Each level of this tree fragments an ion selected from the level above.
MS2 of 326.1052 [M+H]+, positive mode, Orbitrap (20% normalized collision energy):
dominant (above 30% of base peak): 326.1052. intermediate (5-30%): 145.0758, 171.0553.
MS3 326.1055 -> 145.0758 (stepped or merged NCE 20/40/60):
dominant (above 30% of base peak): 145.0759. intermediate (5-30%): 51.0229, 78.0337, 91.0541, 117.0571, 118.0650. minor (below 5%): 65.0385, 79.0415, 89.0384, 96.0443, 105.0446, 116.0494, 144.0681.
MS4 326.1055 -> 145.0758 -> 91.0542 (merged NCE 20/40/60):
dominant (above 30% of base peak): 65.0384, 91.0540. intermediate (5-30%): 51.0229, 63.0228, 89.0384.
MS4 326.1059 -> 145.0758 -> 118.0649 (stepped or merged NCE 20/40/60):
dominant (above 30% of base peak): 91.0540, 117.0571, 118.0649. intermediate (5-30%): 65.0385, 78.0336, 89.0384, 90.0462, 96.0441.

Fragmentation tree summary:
C18H17ClN3O+ -(C9H8ClNO)-> C9H9N2+ -(C2H2N2)-> C7H7+
C18H17ClN3O+ -(C9H8ClNO)-> C9H9N2+ -(CHN)-> C8H8N+
Q: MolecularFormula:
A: C18H16ClN3O
Q: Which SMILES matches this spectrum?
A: O=C(NCCc1ccc(Cl)cc1)c1cccn1-c1cccnc1
Q: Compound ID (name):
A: N-[2-(4-CHLOROPHENYL)ETHYL]-1-(PYRIDIN-3-YL)-1H-PYRROLE-2-CARBOXAMIDE
